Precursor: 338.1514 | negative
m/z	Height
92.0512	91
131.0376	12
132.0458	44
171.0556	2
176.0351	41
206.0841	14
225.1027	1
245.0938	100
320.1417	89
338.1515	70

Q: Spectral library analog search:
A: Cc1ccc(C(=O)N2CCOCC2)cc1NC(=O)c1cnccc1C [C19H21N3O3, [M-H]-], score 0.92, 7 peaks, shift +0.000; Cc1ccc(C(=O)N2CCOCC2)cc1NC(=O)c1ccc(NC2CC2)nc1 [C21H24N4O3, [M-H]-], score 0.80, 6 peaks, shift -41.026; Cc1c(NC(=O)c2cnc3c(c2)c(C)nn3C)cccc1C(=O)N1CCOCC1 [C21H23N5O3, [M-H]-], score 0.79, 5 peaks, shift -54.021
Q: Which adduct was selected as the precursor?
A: [M-H]-
Q: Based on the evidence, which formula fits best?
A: C19H21N3O3
Q: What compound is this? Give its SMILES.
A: Cc1cncc(C(=O)Nc2cc(C(=O)N3CCOCC3)ccc2C)c1
Q: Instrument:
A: Bruker timsTOF Pro 2
Q: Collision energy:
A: 40 eV
Q: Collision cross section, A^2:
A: 187.6
